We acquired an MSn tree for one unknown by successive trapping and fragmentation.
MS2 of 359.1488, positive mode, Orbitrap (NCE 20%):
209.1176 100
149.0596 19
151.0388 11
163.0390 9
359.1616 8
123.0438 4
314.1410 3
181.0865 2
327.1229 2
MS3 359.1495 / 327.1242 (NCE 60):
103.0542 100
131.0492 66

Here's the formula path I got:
C20H23O6+, minus CH4O gives C19H19O5+
Adduct: [M+H-H2O]+
Formula: C20H24O7
Class: Benzenoids > Benzene and substituted derivatives > Benzoic acids and derivatives
Name: 3-methoxy-4-[1-(3,4,5-trimethoxyphenyl)propan-2-yloxy]benzoic acid
Smiles: COc1cc(C(=O)O)ccc1OC(C)Cc1cc(OC)c(OC)c(OC)c1
